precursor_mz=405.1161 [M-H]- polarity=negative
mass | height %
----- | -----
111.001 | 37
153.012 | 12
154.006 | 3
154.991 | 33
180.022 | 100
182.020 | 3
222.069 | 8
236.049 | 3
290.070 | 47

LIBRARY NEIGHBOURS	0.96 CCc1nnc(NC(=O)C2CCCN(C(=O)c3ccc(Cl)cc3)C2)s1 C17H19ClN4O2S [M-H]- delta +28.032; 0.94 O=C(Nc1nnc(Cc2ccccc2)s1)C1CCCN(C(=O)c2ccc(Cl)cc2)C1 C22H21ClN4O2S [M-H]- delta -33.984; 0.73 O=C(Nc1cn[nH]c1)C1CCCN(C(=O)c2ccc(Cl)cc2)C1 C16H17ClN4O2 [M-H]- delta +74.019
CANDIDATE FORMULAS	C19H23ClN4O2S (+0.9 ppm), C14H25F3N2O4S2 (+6.4 ppm), C19H28ClFO2S2 (+7.5 ppm); 182 CHNOPSFCl formulas within 10 ppm
FORMULA	C19H23ClN4O2S
PRECURSOR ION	C19H22ClN4O2S-
GROUPS	amide, benzene ring, piperidine, aryl chloride
SMILES	CC(C)Cc1nnc(NC(=O)C2CCCN(C(=O)c3ccc(Cl)cc3)C2)s1
INSTRUMENT	Bruker timsTOF Pro 2
COLLISION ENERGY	60 eV
CCS	201.6
